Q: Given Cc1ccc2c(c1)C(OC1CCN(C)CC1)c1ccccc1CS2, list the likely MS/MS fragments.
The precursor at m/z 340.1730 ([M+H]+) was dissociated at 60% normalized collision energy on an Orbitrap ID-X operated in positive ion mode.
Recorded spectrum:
(44.049;11)
(114.091;10)
(116.107;100)
(191.085;5)
(192.093;97)
(193.101;16)
(210.050;5)
(225.073;20)
